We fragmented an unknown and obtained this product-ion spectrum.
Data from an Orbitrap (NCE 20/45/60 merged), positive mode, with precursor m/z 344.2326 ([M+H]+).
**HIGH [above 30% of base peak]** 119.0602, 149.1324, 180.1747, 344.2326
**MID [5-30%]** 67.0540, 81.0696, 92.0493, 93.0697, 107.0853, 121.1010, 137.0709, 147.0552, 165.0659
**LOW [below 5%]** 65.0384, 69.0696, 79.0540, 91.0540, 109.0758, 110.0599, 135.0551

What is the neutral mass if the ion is [M+H]+? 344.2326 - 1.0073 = 343.2253 Da.
5 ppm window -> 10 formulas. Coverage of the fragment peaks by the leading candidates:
C20H29N3O2 -1.9 ppm, 100%
C13H26FN9O +2.6 ppm, 88%
C13H29N9S -3.9 ppm, 93%
Under C20H29N3O2, m/z 137.0709 reads as C7H9N2O+; under C13H29N9S it has no valid formula.
Formula C20H29N3O2 matches the most product ion signal (-1.9 ppm, 8 rings plus double bonds).
Working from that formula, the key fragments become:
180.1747 C12H22N+, loss of C8H8N2O2
165.0659 C8H9N2O2+, loss of C12H21N
149.1324 C11H17+, loss of C9H13N3O2
119.0602 C7H7N2+, loss of C13H23NO2
107.0853 C8H11+, loss of C12H19N3O2
93.0697 C7H9+, loss of C13H21N3O2
81.0696 C6H9+, loss of C14H21N3O2
Output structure CN(CC12CC3CC(CC(C3)C1)C2)C(=O)c1cn[nH]c1C1CCOC1, formula C20H29N3O2.
